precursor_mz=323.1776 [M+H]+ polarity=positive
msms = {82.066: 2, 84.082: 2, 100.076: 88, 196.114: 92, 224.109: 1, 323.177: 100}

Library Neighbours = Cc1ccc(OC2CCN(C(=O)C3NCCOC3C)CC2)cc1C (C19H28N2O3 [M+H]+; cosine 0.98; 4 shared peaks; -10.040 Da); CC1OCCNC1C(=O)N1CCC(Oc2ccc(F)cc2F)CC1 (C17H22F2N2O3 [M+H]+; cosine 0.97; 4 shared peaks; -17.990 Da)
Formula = C17H23FN2O3
Smiles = C1CC(Oc2ccc(F)cc2)CCN1C(=O)C1NCCOC1C
Instrument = Bruker timsTOF Pro 2
Collision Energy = 20 eV
Ccs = 173.3
